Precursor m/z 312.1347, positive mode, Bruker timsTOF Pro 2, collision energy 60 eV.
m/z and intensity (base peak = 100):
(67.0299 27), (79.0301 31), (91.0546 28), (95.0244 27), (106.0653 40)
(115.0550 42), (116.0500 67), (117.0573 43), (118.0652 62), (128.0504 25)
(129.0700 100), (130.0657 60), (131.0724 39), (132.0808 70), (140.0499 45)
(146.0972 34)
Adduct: [M+H]+. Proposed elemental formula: C17H17N3O3. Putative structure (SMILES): O=C(O)c1cnc(C(=O)N2CCCCCc3ccccc32)cn1.
